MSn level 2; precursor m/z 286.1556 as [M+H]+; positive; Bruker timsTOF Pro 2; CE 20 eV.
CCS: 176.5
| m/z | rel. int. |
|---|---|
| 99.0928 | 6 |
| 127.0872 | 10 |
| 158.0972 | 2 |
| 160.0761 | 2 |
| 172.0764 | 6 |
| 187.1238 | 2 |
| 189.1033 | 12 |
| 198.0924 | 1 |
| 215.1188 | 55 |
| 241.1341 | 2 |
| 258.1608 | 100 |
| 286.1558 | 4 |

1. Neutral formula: C16H19N3O2
2. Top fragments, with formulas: 258.1608 C15H20N3O+, 215.1188 C13H15N2O+, 189.1033 C11H13N2O+, 172.0764 C11H10NO+, 127.0872 C6H11N2O+
3. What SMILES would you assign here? Cc1ccc(-c2cc(CN3CCNC(=O)C3C)on2)cc1
